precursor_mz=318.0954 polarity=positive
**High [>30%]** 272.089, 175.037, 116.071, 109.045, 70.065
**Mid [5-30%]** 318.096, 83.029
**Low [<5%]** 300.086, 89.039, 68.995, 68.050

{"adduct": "[M+H]+", "candidate_formulas": "C14H14F3NO4 (+2.0 ppm), C14H15ClF3N3 (-8.0 ppm), C10H21Cl2N3O4 (-8.8 ppm), C13H16FNO7 (-9.3 ppm), C13H20NO4PS (+9.6 ppm); 61 CHNOPSFCl formulas within 10 ppm", "formula": "C14H14F3NO4", "fragments": "272.089 C13H13F3NO2+; 175.037 C8H6F3O+; 116.071 C5H10NO2+; 70.065 C4H8N+; 68.995 CF3+", "rdbe": "7", "smiles": "O=C(O)C1CCCN1C(=O)Cc1cccc(OC(F)(F)F)c1", "instrument": "Bruker timsTOF Pro 2", "collision_energy": "stepped 20/40/60 eV", "ccs": "168.0"}
